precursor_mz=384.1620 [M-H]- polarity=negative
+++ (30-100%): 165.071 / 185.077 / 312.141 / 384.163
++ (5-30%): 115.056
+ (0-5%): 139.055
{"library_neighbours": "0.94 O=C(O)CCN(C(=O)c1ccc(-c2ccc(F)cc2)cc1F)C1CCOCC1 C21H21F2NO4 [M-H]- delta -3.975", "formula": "C22H24FNO4", "rdbe": "11", "groups": "carboxylic acid, amide, benzene ring, aryl fluoride", "smiles": "Cc1ccc(-c2ccc(C(=O)N(CCC(=O)O)C3CCOCC3)c(F)c2)cc1", "instrument": "Bruker timsTOF Pro 2", "collision_energy": "stepped 20/40/60 eV", "ccs": "204.9"}
